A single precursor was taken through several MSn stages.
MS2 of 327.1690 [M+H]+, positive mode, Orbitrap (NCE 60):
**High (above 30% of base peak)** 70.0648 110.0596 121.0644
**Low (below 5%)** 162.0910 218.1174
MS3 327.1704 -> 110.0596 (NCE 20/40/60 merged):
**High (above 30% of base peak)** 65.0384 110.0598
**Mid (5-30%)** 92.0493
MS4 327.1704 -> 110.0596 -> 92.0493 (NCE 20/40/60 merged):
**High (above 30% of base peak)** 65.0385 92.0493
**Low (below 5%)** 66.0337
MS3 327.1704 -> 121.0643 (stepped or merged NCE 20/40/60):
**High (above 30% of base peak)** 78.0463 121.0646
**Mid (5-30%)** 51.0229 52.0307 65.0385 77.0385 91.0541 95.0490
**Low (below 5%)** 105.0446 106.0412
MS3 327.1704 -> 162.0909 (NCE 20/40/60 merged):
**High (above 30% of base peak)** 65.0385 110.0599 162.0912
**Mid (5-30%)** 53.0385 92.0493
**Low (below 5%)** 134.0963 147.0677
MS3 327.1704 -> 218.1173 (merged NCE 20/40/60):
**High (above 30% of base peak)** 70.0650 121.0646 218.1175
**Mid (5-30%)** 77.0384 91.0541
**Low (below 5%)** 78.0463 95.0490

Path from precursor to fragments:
C19H23N2O3+ -(C13H15NO2)-> C6H8NO+ -(H2O)-> C6H6N+
C19H23N2O3+ -(C11H14N2O2)-> C8H9O+
C19H23N2O3+ -(C9H11NO2)-> C10H12NO+
C19H23N2O3+ -(C6H7NO)-> C13H16NO2+
Question: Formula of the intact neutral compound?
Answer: C19H22N2O3
Question: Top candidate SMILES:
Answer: N1(C(=O)Cc2ccc(OC)cc2)CCC(Oc2ccc(C)cn2)C1
